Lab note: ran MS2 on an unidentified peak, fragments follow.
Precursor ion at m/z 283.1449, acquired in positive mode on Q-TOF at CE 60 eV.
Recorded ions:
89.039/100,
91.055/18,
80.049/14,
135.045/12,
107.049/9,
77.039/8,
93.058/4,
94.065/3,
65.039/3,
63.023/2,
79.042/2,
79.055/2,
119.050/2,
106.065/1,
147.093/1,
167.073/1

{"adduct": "[M+H]+", "precursor_ion": "C17H19N2O2+", "formula": "C17H18N2O2", "rdbe": "10", "groups": "amide, alcohol, benzene ring, pyridine, pyrrolidine", "smiles": "O=C(c1cccc(CO)c1)N1CCCC1c1ccncc1"}
